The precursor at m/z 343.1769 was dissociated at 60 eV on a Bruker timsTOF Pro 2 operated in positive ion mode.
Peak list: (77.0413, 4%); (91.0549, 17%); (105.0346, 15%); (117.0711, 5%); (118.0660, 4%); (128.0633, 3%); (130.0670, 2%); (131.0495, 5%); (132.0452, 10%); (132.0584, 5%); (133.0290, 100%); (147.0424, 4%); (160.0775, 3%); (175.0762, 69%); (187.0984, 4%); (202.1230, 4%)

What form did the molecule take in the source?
[M+H]+
Q: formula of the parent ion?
C18H23N4O3+
Assigned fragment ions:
187.0984 C10H11N4+; 133.0290 C8H5O2+; 132.0584 C7H6N3+; 132.0452 C8H6NO+; 131.0495 C9H7O+; 118.0660 C8H8N+; 105.0346 C7H5O+; 91.0549 C7H7+
What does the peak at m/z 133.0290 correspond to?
C8H5O2+
Molecular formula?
C18H22N4O3
Notes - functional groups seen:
amide, methoxy, benzene ring, pyrazole
Enter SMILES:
COc1ccc(CNC(=O)CNC(=O)C2CCc3[nH]ncc3C2)cc1
